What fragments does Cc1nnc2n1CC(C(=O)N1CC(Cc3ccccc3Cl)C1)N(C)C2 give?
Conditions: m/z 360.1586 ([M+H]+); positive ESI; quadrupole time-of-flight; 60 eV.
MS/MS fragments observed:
data <- data.frame(mz = c(82.0654, 83.0607, 84.0561, 89.0387, 94.0531, 96.0561, 97.0638, 110.0720, 115.0544, 123.0921, 125.0158, 125.0829, 128.0630, 129.0704, 130.0781, 134.0719, 137.0825, 149.0826, 151.0984, 165.0473),
  intensity = c(11, 10, 25, 9, 4, 10, 5, 54, 8, 6, 100, 6, 12, 20, 24, 13, 4, 12, 72, 5),
  label = c("C5H8N+", "C4H7N2+", "C3H6N3+", "C7H5+", "C5H6N2+", "C4H6N3+", NA, "C5H8N3+", "C9H7+", "C7H11N2+", "C7H6Cl+", "C5H9N4+", "C10H8+", "C10H9+", "C10H10+", "C7H8N3+", "C6H9N4+", "C7H9N4+", "C7H11N4+", "C10H10Cl+"))
CCS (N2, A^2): 187.2
